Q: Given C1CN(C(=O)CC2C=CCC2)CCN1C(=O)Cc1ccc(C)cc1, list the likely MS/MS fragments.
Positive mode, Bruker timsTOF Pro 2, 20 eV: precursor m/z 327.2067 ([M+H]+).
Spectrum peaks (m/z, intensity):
(87.0922,0.137) C4H11N2+|(105.0702,0.045) C8H9+|(109.0655,0.021) C7H9O+|(113.0714,0.030) C5H9N2O+|(195.1496,0.371) C11H19N2O+|(219.1495,1.000) C13H19N2O+|(327.2071,0.601) C20H27N2O2+
Ion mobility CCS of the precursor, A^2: 183.4
